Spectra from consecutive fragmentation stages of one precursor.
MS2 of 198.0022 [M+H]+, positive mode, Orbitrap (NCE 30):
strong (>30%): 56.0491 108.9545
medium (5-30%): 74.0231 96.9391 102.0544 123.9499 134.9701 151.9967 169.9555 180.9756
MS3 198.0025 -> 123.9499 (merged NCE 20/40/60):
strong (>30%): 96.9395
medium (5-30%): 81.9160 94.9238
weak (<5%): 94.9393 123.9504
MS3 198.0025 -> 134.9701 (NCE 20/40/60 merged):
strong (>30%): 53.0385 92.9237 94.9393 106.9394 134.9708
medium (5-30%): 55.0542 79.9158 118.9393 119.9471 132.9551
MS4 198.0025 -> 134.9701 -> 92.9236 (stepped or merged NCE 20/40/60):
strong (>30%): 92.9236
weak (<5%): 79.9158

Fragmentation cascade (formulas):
C5H12NO2Se+ -(CH5NO2)-> C4H7Se+ -(C3H6)-> CHSe+
Empirical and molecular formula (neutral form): C5H11NO2Se
Assign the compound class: Carboxylic acids and derivatives / Amino acids, peptides, and analogues
Annotated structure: C[Se]CCC(N)C(=O)O
Chemical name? L-selenomethionine
Natural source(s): Homo sapiens, Allium sativum
